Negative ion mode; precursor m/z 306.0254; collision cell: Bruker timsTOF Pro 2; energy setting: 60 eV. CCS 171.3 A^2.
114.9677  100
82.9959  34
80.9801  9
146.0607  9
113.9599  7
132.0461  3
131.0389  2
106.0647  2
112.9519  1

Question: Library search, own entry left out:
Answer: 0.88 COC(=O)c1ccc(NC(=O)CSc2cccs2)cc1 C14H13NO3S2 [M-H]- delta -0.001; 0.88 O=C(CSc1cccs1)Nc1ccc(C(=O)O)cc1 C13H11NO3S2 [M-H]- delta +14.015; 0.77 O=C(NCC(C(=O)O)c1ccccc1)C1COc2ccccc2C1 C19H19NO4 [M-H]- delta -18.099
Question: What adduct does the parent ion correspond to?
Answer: [M-H]-
Question: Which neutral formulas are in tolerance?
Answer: C7H16ClFN3O3PS (+1.4 ppm), C14H13NO3S2 (-3.3 ppm), C9H10F5NO3S (+8.2 ppm); 63 CHNOPSFCl formulas within 10 ppm
Question: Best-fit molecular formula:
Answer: C14H13NO3S2
Question: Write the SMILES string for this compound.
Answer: Cc1cc(C(=O)O)ccc1NC(=O)CSc1cccs1
Question: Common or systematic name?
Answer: 3-methyl-4-[2-(thiophen-2-ylsulfanyl)acetamido]benzoic acid
